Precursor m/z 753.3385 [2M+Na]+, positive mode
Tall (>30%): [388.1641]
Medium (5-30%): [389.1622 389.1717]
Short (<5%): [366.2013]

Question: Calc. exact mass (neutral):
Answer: 365.1739
Question: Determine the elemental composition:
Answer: C21H23N3O3
Question: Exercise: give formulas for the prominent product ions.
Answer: 388.1641 C21H23N3NaO3+
Question: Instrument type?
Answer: Bruker timsTOF Pro 2
Question: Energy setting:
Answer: 20 eV
Question: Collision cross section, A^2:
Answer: 262.7
